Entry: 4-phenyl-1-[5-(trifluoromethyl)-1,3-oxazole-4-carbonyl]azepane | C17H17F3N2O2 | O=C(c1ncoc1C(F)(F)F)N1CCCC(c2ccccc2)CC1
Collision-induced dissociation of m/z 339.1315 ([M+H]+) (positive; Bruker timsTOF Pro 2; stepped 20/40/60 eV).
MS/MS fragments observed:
tall:
91.0549, 163.9961 [C5HF3NO2+], 339.1321 [C17H18F3N2O2+]
medium:
105.0707, 113.9995, 115.0551, 117.0707, 319.1249 [C17H17F2N2O2+]
CCS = 170.4
